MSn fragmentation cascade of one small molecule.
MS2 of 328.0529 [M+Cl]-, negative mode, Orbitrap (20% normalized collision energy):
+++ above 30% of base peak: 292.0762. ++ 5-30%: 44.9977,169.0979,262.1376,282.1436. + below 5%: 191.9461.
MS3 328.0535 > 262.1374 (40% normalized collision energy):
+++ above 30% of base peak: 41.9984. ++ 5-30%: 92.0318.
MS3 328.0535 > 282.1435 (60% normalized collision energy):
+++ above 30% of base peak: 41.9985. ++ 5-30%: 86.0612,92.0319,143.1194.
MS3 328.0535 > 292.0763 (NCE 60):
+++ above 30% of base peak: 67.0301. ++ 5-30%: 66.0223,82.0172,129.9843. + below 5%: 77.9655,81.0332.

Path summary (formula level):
C13H15ClN3O3S- -(ClH)-> C13H14N3O3S-
{"formula": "C13H15N3O3S", "smiles": "c1ccc2c(c1OC)CCC2NS(=O)(=O)c1cn[nH]c1"}
